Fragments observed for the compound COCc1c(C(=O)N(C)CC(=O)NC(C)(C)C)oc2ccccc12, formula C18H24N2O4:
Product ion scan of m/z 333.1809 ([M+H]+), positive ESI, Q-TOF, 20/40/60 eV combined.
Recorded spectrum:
m/z	Height	annotation
301.1548	100.0	C17H21N2O3+
245.0921	54.0	C13H13N2O3+
159.0448	47.9	C10H7O2+
174.0556	36.1	C10H8NO2+
189.0551	15.9	C11H9O3+
103.0550	15.5	C8H7+
131.0501	12.1	C9H7O+
260.0916	9.5	C14H14NO4+
